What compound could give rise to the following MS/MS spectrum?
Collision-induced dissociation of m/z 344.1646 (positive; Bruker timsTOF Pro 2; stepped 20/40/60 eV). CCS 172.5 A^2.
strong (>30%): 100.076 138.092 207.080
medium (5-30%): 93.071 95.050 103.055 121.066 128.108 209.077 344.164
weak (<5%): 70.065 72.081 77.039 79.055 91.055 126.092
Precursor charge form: [M+H]+. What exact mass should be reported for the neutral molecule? 343.1566. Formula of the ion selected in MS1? C15H26N3O4S+. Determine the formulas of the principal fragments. 209.077 C10H13N2OS+; 138.092 C8H12NO+; 128.108 C7H14NO+; 121.066 C8H9O+; 103.055 C8H7+; 100.076 C5H10NO+; 95.050 C6H7O+; 93.071 C7H9+. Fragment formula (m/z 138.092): C8H12NO+. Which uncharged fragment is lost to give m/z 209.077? C5H13NO3. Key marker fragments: 100.076 = methylene-morpholinium; 70.065 = pyrrolinium (proline/pyrrolidine immonium). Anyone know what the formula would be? C15H25N3O4S. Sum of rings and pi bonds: 5. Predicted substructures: tertiary amine, sulfonamide, morpholine, pyrrolidine, furan. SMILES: CC(CN1CCOCC1)NS(=O)(=O)N1CCCC1c1ccco1.
